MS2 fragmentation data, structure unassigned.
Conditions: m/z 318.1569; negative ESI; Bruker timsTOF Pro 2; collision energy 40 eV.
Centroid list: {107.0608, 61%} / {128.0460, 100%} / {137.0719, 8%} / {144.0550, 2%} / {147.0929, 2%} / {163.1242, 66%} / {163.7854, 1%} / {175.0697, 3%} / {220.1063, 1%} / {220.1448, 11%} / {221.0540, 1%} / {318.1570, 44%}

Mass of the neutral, [M-H]- basis: 318.1569 + 1.0073 = 319.1642 Da
Neutral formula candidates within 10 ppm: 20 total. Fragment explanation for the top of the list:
C15H21N5O3 -0.8 ppm, 99%
C9H22N9O2P +2.4 ppm, 98%
C12H22FN5O4 -4.4 ppm, 98%
C13H20F3N5O +6.8 ppm, 98%
Record: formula C15H21N5O3; mass accuracy -0.8 ppm; RDBE 8; chosen by fragment support.
Here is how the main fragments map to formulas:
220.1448 C12H18N3O-, loss of C3H2N2O2
163.1242 C10H15N2-, loss of C5H5N3O3
137.0719 C7H9N2O-, loss of C8H11N3O2
128.0460 C4H6N3O2-, loss of C11H14N2O
107.0608 C6H7N2-, loss of C9H13N3O3
Fragment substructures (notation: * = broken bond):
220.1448 *N(C)C(=O)c1cnn(C(C)CC)c1C1CC1
163.1242 *c1cnn(C(C)CC)c1C1CC1
137.0719 *C(=O)c1cnn(*)c1C1CC1
128.0460 *N(C)Cc1noc(O)n1
This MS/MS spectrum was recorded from CCC(C)n1ncc(C(=O)N(C)Cc2noc(O)n2)c1C1CC1, which has the formula C15H21N5O3.
